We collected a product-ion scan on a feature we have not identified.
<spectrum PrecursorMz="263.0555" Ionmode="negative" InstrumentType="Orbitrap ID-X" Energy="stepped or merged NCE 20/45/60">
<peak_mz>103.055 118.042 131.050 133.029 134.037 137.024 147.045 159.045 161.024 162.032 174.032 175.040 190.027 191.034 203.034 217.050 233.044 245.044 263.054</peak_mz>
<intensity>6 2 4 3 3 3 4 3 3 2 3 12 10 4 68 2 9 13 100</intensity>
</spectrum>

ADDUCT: [M-H]-
FORMULA: C13H12O6
RDBE: 8
NP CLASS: Polyketides / Chromanes / Chromones
GROUPS: phenol, alcohol, benzene ring
NAME: Penialidin F
SMILES: CC1(O)Cc2oc3cc(O)c(O)cc3c(=O)c2CO1
